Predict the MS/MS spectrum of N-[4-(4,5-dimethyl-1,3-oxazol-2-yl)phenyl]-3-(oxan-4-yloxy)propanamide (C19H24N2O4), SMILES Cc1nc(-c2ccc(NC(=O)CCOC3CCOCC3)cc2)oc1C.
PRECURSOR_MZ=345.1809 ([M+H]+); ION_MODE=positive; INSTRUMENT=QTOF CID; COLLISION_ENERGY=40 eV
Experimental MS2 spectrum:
MZ RelativeIntensity
67.0542 3
85.0647 3
119.0606 5
120.0446 5
187.0871 23
189.1029 100
190.0871 12
191.0861 3
201.1028 19
215.0823 11
231.1135 12
243.1135 28
261.1236 18
CCS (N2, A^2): 194.5
